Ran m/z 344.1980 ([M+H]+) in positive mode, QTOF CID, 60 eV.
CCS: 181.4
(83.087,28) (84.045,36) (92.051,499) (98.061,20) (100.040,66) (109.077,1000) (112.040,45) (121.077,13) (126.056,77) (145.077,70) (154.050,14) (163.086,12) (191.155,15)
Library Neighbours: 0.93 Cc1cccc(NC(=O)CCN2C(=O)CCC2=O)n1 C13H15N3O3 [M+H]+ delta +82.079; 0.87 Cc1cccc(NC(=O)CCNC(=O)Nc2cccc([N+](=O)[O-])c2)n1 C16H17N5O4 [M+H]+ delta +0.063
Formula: C19H25N3O3
Fragments: 145.077 C9H9N2+; 126.056 C6H8NO2+; 112.040 C5H6NO2+; 109.077 C6H9N2+; 100.040 C4H6NO2+; 92.051 C6H6N+; 84.045 C4H6NO+
Smiles: Cc1ccc(N(C(=O)CCN2C(=O)CCC2=O)C2CCCCC2)nc1
